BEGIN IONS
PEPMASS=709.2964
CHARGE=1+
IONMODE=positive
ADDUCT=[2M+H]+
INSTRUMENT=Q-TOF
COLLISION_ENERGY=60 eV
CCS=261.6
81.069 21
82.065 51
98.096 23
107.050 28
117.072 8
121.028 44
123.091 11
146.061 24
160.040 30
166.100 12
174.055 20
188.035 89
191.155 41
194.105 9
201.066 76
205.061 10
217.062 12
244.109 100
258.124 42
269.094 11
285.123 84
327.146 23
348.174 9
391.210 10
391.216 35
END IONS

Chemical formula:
C17H18N6O3
In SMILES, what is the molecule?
O=C(c1cc(-c2cccc(O)c2)on1)N1CCC(Cc2nnn[nH]2)CC1
